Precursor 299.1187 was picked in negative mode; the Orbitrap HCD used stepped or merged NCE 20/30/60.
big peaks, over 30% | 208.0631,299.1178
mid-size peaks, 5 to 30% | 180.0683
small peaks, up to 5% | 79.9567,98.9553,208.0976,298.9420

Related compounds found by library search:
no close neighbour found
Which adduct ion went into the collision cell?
[M-H]-
Which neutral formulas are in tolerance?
C20H16N2O (-1.0 ppm), C12H20N4O3S (+1.2 ppm), C12H18ClFN6 (-1.9 ppm), C15H16F4N2 (+3.4 ppm), C7H15F3N8O2 (-3.4 ppm); 20 CHNOPSFCl formulas within 5 ppm
MolecularFormula:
C20H16N2O
Write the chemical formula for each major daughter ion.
208.0631 C13H8N2O-; 180.0683 C12H8N2-
Candidate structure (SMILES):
Oc1ccc(-c2nc3ccccc3n2Cc2ccccc2)cc1
